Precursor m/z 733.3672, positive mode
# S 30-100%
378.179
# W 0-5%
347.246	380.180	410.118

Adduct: [2M+Na]+
Formula: C20H25N3O3
Fragments: 378.179 C20H25N3NaO3+
Rdbe: 10
Instrument: Bruker timsTOF Pro 2
Collision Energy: 20/40/60 eV combined
Ccs: 268.2
